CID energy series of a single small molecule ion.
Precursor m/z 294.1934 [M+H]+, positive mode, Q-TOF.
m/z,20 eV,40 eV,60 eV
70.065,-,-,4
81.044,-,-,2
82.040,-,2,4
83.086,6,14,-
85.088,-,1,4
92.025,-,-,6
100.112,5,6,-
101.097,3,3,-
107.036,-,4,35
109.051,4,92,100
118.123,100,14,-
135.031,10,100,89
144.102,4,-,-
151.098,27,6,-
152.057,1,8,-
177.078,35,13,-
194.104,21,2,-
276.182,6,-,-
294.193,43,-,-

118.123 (C6H16NO+) is most intense at low collision energy but is overtaken by 109.051 (C4H5N4+) at high collision energy.
- Formula: C14H23N5O2
- Give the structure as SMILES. CC(C)n1cc(C#N)c(NC(=O)NC(CO)C(C)(C)C)n1
